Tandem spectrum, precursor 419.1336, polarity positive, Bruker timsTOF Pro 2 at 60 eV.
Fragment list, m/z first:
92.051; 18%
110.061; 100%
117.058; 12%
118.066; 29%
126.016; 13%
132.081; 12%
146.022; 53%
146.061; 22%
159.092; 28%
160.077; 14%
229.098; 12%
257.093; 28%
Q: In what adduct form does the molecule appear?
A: [M+H]+
Q: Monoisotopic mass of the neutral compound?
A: 418.1253
Q: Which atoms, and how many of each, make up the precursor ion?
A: C20H18F3N4O3+
Q: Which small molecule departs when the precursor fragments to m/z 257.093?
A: C6H5F3N2
Q: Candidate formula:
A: C20H17F3N4O3
Q: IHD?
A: 13
Q: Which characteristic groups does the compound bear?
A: amide, benzene ring, pyridine, trifluoromethyl
Q: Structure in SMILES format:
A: Cc1noc(C)c1CC(=O)Nc1cccc(C(=O)Nc2cc(C(F)(F)F)ccn2)c1
